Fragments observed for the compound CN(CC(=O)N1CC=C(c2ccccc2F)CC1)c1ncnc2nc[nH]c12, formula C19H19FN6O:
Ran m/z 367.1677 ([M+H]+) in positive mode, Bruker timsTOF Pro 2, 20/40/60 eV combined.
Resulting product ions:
m/z        I(rel)     Annotation
119.036    5
121.051    4
135.067    13
148.063    11
162.078    100
190.073    71         C8H8N5O+
219.100    6          C9H11N6O+
367.169    47         C19H20FN6O+
